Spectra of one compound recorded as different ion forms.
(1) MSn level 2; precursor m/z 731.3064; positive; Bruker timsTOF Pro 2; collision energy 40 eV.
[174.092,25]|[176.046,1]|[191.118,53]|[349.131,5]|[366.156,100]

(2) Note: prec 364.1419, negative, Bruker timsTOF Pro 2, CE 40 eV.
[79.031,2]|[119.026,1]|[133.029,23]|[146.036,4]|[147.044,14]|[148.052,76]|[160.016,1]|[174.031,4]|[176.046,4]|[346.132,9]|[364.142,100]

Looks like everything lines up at 365.1496 from 731.3064 as [2M+H]+; 365.1492 from 364.1419 as [M-H]- neutral.
Elemental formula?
C19H19N5O3
Formula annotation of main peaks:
from the [M-H]- precursor, 346.132 C19H16N5O2-, 176.046 C8H6N3O2-, 174.031 C8H4N3O2-, 148.052 C7H6N3O-, 146.036 C7H4N3O-
2D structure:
Cn1ncc2c(O)c(C(=O)NCc3cccc(N4CCCC4=O)c3)cnc21
